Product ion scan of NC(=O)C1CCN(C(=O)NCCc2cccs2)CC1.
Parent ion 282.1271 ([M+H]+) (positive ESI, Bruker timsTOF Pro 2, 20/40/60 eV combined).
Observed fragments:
m/z 84.0807;298,94.0657;74,110.0606;101,112.0762;999,127.0869;196,129.1026;139,155.0820;546,282.1276;155
